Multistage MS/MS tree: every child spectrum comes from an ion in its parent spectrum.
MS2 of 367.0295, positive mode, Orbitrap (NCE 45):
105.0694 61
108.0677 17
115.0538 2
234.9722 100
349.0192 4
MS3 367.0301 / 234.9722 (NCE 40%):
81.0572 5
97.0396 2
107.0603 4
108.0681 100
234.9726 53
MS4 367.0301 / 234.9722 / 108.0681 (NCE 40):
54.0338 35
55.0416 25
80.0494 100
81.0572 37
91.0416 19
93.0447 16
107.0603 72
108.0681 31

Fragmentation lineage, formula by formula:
C15H16IN2O+, minus C9H8O gives C6H8IN2+, minus I gives C6H8N2+
{"adduct": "[M+H]+", "formula": "C15H15IN2O", "smiles": "Cc1ccccc1CC(=O)Nc1ccc(I)c(C)n1", "name": "N-(5-iodo-6-methylpyridin-2-yl)-2-(2-methylphenyl)acetamide"}
